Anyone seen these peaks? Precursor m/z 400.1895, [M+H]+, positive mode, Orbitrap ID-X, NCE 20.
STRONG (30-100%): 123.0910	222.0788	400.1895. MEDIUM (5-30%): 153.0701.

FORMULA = C21H26ClN5O
GROUPS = amide, benzene ring, pyrazole, aryl chloride
SMILES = Cc1nn(-c2ccc(Cl)cc2)c(NC(=O)C(C)Cc2c(C)nn(C)c2C)c1C
